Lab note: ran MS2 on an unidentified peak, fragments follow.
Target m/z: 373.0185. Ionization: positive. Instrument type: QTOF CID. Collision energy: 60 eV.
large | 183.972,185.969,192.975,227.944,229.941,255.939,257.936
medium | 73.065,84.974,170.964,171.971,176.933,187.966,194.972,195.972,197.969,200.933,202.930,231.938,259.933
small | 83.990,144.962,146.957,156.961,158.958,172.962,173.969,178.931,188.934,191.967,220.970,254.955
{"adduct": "[M+H]+", "formula": "C15H14Cl2N2O3S", "rdbe": "9", "name": "methyl 2-{[2-(2,4-dichlorophenyl)-1,3-thiazol-4-yl]formamido}-2-methylpropanoate", "smiles": "COC(=O)C(C)(C)NC(=O)c1csc(-c2ccc(Cl)cc2Cl)n1"}
